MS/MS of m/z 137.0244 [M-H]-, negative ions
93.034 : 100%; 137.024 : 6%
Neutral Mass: 138.0317
Candidate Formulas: C7H6O3 (-0.1 ppm), C5H8F2S (+1.4 ppm)
Formula: C7H6O3
Groups: carboxylic acid; phenol; benzene ring
Smiles: O=C(O)c1ccccc1O
Name: salicylic acid
Reported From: Nicotiana tabacum, Filipendula ulmaria, among others
Instrument: Orbitrap ID-X
Collision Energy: NCE 30%
